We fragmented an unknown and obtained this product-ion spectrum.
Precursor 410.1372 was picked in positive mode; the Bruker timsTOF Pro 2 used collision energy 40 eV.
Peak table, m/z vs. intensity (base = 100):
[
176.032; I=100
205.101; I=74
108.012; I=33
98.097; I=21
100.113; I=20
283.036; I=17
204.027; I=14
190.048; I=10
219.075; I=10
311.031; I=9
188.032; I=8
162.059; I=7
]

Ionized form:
[M+H]+
Mass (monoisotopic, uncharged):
409.1283
Which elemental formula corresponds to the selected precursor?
C16H23F3N3O4S+
Product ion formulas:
205.101 C8H17N2O2S+, 176.032 C7H5F3NO+, 108.012 C2H6NO2S+, 100.113 C6H14N+, 98.097 C6H12N+
Can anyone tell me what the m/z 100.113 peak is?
C6H14N+
Proposed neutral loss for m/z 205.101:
C8H6F3NO2
Identify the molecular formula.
C16H22F3N3O4S
Anyone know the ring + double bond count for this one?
6
Contained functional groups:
amide, sulfonamide, benzene ring, piperidine, trifluoromethyl
What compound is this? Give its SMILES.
CC1CCN(S(=O)(=O)N(C)CC(=O)Nc2ccc(OC(F)(F)F)cc2)CC1
